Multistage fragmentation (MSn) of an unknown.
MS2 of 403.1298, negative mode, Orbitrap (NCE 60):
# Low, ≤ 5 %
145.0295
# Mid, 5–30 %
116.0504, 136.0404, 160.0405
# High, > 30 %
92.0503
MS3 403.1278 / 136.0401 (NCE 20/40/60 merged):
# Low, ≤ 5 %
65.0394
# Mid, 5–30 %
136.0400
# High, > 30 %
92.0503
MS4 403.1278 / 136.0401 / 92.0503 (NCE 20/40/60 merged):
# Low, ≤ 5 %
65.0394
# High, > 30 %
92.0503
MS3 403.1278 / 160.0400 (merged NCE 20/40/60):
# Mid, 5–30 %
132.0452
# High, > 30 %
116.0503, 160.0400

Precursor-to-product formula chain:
C23H19N2O5-, minus C16H13NO3 gives C7H6NO2-, minus CO2 gives C6H6N-
C23H19N2O5-, minus C14H13NO3 gives C9H6NO2-
State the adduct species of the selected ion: [M-H]-. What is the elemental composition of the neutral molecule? C23H20N2O5. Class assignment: Organic acids and derivatives > Carboxylic acids and derivatives > Amino acids, peptides, and analogues. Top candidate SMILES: O=C(O)c1ccc(NC(=O)C(Cc2ccc(O)cc2)NC(=O)c2ccccc2)cc1. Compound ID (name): bentiromide.
